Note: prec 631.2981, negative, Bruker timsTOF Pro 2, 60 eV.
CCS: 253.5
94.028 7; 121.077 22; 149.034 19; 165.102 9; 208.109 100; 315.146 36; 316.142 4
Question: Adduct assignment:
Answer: [2M-H]-
Question: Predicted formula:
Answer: C16H20N4O3
Question: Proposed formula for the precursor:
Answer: C32H39N8O6-
Question: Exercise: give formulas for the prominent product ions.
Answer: 315.146 C16H19N4O3-; 208.109 C10H14N3O2-; 121.077 C7H9N2-
Question: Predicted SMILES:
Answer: c1cc(O)ncc1CNC(=O)c1c2c(nn1C)C(C)OC(C)C2
